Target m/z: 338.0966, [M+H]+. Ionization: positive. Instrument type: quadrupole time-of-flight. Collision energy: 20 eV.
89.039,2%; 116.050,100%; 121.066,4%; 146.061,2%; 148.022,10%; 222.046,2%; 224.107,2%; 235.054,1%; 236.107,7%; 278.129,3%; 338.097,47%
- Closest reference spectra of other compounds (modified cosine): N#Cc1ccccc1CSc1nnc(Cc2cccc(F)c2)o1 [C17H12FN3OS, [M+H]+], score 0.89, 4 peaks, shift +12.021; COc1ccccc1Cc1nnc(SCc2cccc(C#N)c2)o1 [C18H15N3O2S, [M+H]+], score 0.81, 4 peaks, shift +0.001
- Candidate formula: C18H15N3O2S
- Fragment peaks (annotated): 148.022 C8H6NS+; 121.066 C8H9O+; 116.050 C8H6N+
- Translate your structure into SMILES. c1(SCc2ccc(C#N)cc2)nnc(Cc2cccc(OC)c2)o1
